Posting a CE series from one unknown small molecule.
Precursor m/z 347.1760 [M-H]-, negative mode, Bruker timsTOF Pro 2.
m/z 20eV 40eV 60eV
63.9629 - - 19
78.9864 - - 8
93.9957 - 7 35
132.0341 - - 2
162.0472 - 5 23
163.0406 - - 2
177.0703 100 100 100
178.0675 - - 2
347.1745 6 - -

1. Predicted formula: C14H28N4O4S
2. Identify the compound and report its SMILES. CC(CN1CCOCC1)NC(=O)N1CCCC(NS(C)(=O)=O)C1
